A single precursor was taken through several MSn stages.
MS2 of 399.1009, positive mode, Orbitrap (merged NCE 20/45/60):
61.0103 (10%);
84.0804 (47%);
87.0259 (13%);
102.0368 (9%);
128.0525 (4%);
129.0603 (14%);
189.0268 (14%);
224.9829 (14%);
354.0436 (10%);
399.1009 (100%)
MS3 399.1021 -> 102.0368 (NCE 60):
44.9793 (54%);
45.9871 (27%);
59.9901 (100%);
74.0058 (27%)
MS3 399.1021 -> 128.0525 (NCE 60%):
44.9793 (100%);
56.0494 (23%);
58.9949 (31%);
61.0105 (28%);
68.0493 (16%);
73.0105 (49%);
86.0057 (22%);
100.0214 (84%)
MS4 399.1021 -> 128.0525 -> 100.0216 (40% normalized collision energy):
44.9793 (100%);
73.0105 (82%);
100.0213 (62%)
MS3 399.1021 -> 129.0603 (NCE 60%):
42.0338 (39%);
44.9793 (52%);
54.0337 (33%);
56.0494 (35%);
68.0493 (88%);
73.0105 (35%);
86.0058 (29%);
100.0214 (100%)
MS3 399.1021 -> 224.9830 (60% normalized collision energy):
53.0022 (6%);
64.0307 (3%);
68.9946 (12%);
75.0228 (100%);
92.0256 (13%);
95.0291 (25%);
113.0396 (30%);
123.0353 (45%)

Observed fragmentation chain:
C15H22F3N2O3S2+ -(C11H14F3NO3S)-> C4H8NS+
C15H22F3N2O3S2+ -(C9H12F3NO3S)-> C6H10NS+ -(C2H4)-> C4H6NS+
C15H22F3N2O3S2+ -(C9H11F3NO3S)-> C6H11NS+
C15H22F3N2O3S2+ -(C8H18N2S)-> C7H4F3O3S+
Question: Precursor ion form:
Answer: [M+H]+
Question: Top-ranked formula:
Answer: C15H21F3N2O3S2
Question: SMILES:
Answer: CN(C)CC1CSCCCN1S(=O)(=O)c1ccc(OC(F)(F)F)cc1
